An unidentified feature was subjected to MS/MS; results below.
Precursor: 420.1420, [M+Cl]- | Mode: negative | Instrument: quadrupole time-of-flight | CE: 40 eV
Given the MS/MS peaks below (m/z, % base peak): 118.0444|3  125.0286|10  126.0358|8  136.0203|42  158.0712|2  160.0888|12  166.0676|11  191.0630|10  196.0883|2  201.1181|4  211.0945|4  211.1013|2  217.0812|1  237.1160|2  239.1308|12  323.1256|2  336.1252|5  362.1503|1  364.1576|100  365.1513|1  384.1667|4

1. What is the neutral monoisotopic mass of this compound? 385.1714
2. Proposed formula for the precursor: C20H21ClF2N5O-
3. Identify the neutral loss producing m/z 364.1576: ClFH2
4. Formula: C20H21F2N5O
5. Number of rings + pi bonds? 12
6. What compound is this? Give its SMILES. CC(C(=O)Nc1ccc(F)cc1F)N1CCC(c2nnc3ccccn23)CC1
